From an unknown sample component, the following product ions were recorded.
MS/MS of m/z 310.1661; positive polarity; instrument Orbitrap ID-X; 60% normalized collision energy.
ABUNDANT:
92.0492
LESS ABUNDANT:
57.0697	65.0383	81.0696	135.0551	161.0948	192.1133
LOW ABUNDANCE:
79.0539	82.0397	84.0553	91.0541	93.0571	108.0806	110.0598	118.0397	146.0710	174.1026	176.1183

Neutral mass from [M+H]+: 310.1661 - 1.0073 = 309.1588 Da.
11 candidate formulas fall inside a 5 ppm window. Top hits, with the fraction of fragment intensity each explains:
C17H19N5O -0.4 ppm, 100%
C12H19F4N5 +3.8 ppm, 69%
C14H20FN5O2 -4.1 ppm, 100%
Candidate C17H19N5O preferred (-0.4 ppm, RDBE 11); candidates such as C14H20FN5O2 achieve the same coverage only with more heteroatom kinds.
Given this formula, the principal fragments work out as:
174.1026 C10H12N3+, loss of C7H8N2O
161.0948 C9H11N3+, loss of C8H9N2O
135.0551 C7H7N2O+, loss of C10H13N3
92.0492 C6H6N+, loss of C11H14N4O
57.0697 C4H9+, loss of C13H11N5O; butyl cation
Solution: 7-TERT-BUTYL-N-[(PYRIDIN-3-YL)METHYL]PYRAZOLO[1,5-A]PYRIMIDINE-5-CARBOXAMIDE (C17H19N5O), SMILES CC(C)(C)c1cc(C(=O)NCc2cccnc2)nc2ccnn12.
